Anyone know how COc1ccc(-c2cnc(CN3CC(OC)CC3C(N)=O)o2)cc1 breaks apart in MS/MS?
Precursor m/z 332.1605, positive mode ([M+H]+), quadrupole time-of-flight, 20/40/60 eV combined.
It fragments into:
strong (>30%): 133.0654 188.0712
medium (5-30%): 118.0417 135.0446 287.1392
weak (<5%): 77.0386 79.0544 90.0471 100.0762 103.0547 105.0703 332.1609
CCS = 181.4
